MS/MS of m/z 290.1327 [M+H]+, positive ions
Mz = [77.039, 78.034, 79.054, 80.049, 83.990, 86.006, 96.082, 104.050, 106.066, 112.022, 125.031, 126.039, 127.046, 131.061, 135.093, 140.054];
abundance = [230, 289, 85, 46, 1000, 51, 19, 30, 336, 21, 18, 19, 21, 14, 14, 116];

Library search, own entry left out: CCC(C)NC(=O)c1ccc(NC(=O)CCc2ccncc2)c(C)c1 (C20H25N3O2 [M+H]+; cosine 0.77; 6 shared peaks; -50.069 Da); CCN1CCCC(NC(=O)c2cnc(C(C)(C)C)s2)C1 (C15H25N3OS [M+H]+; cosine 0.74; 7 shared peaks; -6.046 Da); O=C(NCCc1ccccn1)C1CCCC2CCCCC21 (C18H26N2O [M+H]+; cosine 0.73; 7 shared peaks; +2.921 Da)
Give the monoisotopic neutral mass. 289.1249
Provide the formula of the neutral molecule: C15H19N3OS
What's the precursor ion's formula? C15H20N3OS+
Proposed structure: CCc1cccnc1NC(=O)c1cnc(C(C)(C)C)s1
Instrument: Bruker timsTOF Pro 2
Which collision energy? 60 eV
CCS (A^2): 172.1
